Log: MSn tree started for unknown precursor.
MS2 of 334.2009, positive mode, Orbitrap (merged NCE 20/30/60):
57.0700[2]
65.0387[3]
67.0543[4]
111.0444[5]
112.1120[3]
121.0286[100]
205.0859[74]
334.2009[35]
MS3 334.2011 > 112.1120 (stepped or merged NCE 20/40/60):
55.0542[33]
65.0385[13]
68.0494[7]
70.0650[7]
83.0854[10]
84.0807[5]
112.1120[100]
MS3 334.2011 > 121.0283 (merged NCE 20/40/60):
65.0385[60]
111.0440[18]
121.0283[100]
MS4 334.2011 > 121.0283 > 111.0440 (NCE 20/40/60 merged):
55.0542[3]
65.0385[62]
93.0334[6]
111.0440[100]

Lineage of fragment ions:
C19H28NO4+ -(C12H14O4)-> C7H14N+
C19H28NO4+ -(C12H23NO2)-> C7H5O2+
adduct	[M+H]+
formula	C19H27NO4
smiles	CC1(CO)CCCN(C(=O)c2ccc(OC3CCOCC3)cc2)C1
